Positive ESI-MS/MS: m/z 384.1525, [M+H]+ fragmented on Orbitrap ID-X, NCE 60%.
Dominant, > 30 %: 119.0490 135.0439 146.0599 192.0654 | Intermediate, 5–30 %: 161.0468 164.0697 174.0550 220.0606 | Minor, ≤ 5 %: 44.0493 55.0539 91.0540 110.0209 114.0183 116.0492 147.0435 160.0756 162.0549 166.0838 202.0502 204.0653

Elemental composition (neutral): C18H20F3N3O3
2D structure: COc1ccc(-c2ocnc2C(=O)NCC2CCN(CC(F)(F)F)C2)cc1
